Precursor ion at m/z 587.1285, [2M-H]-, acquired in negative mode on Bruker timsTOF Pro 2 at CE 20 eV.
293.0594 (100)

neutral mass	294.0674
formula	C13H14N2O4S
